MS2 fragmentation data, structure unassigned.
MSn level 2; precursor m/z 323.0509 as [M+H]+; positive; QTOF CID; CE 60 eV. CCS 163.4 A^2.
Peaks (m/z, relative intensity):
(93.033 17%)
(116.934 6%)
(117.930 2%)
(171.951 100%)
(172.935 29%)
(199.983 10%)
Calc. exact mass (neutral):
322.0429
Looking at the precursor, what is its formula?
C13H16BrN4O+
Identify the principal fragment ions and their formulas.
199.983 C6H7BrN3+; 172.935 C4H2BrN2O+
What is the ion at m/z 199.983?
C6H7BrN3+
Fragment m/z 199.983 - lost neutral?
C7H9NO
Give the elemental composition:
C13H15BrN4O
Number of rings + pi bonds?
8
Functional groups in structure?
amide; pyridine; pyrazole; aryl bromide
What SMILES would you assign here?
CCN(C(=O)c1c(Br)cnn1CC)c1ccncc1
Proposed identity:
4-bromo-N,1-diethyl-N-(pyridin-4-yl)-1H-pyrazole-5-carboxamide
